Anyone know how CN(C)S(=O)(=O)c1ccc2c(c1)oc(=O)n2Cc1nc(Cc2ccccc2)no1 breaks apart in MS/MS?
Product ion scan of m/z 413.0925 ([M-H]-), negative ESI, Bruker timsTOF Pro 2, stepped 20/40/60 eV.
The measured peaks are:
msms <- data.frame(m_z = c(133.017, 149.012, 186.031, 196.979, 241.029, 322.040, 368.086, 413.092),
  height = c(32, 7, 5, 7, 100, 2, 16, 16),
  assignment = c(NA, NA, "C9H4N3O2-", NA, "C9H9N2O4S-", NA, NA, "C19H17N4O5S-"))
